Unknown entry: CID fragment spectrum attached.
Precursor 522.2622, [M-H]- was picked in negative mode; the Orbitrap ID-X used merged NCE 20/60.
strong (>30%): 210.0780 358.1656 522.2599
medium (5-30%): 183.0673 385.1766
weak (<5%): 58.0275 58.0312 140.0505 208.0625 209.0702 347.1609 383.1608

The [M-H]- assignment implies a neutral mass of 522.2622 + 1.0073 = 523.2695 Da.
Within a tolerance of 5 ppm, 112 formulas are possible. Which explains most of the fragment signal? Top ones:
C17H40F2N7O7P 0.0 ppm, 95%
C30H33N7O2 -0.2 ppm, 97%
C26H38FN3O7 +0.2 ppm, 96%
C22H37N9O4S +1.1 ppm, 97%
C18H42FN5O9S +1.4 ppm, 96%
Tied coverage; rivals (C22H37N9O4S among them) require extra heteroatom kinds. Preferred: C30H33N7O2, -0.2 ppm, RDBE 18.
Diagnostic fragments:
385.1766 C22H21N6O-, loss of C8H11NO
347.1609 C19H19N6O-, loss of C11H13NO
210.0780 C11H8N5-, loss of C19H24N2O2
209.0702 C11H7N5-, loss of C19H25N2O2
183.0673 C10H7N4-, loss of C20H25N3O2
This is Discontinued See A191400 (C30H33N7O2): c1(NC(=O)c2cccc(-c3nn(C4CCCN(C(=O)C=C)C4)c4ncnc(N)c34)c2)ccc(C(C)C)c(C)c1
